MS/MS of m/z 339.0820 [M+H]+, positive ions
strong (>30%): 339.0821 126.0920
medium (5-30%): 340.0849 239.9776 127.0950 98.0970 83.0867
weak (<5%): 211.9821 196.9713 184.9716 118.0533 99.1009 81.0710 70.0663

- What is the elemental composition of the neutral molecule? C14H19BrN4O
- SMILES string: CC1CCCCN1C(=O)N1CC(c2ncc(Br)cn2)C1
- Which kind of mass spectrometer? Bruker timsTOF Pro 2
- Energy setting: 20/40/60 eV combined
- CCS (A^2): 170.4
